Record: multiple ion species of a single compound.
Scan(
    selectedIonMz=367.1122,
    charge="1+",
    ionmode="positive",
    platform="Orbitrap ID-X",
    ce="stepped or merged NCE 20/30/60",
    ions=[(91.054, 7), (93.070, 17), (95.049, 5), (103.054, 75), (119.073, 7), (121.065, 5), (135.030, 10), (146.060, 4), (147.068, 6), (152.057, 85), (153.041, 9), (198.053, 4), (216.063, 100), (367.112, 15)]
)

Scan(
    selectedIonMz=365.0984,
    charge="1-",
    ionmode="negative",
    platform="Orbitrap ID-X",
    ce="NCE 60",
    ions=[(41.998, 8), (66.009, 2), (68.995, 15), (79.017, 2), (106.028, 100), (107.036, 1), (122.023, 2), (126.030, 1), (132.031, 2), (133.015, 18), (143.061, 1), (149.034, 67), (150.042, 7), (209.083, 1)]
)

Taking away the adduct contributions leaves 366.1049 from 367.1122 as [M+H]+; 366.1057 from 365.0984 as [M-H]-.
Which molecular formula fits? C15H13F3N6O2
Base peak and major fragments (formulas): from the [M-H]- precursor, 150.042 C5H4N5O-; 133.015 C5HN4O-; 106.028 C4H2N4-; 68.995 CF3-; 41.998 CNO-
Enter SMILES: Nc1nc(OCc2ccc(CNC(=O)C(F)(F)F)cc2)c2[nH]cnc2n1
